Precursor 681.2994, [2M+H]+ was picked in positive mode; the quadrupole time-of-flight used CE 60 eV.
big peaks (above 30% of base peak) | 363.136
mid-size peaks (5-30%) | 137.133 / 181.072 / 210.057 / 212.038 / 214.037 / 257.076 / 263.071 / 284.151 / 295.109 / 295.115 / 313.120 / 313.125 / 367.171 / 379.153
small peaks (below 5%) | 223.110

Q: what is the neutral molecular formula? C16H24N2O4S
Which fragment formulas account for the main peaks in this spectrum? 137.133 C10H17+
Rings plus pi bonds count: 6
Structure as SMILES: CC1(C)C2CCC1(C)C(NC(=O)c1coc(CS(C)(=O)=O)n1)C2
